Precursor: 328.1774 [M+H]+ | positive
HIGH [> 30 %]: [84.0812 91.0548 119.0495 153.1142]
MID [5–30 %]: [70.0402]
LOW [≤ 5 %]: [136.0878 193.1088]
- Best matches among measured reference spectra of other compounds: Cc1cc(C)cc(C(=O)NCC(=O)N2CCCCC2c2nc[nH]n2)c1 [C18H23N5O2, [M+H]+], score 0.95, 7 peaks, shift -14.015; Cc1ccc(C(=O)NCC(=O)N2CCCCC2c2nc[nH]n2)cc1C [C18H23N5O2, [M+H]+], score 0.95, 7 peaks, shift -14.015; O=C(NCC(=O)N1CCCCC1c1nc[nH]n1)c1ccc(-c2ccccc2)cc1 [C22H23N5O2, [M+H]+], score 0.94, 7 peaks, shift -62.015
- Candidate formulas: C14H22FN5O3 (-1.7 ppm), C17H21N5O2 (+1.8 ppm), C14H25ClF3N3 (+3.7 ppm), C14H25N5O2S (-8.5 ppm), C15H20F3N5 (+9.3 ppm); 30 CHNOPSFCl formulas within 10 ppm
- Predicted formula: C17H21N5O2
- Annotated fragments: 153.1142 C7H13N4+; 119.0495 C8H7O+; 91.0548 C7H7+; 84.0812 C5H10N+; 70.0402 C2H4N3+
- Which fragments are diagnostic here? 84.0812 = tetrahydropyridinium (piperidine type)
- Which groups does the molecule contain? amide; benzene ring; piperidine
- Give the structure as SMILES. c1ccc(C(=O)NCC(=O)N2CCCCC2c2nc[nH]n2)c(C)c1
- Title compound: 2-methyl-N-{2-oxo-2-[2-(1H-1,2,4-triazol-3-yl)piperidin-1-yl]ethyl}benzamide
- Instrument: Bruker timsTOF Pro 2
- Which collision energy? 40 eV
- Collision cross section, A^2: 178.8
